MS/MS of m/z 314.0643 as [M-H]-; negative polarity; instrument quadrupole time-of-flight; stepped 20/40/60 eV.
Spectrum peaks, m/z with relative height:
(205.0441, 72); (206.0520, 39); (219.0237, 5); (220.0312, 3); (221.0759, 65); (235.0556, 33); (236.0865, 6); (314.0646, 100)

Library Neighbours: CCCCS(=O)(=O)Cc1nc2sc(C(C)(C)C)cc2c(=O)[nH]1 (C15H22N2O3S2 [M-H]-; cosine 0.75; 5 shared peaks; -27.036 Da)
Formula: C12H17N3O3S2
Fragments: 221.0759 C11H13N2OS-, 206.0520 C10H10N2OS-, 205.0441 C10H9N2OS-
Smiles: CNS(=O)(=O)Cc1nc2sc(C(C)(C)C)cc2c(=O)[nH]1
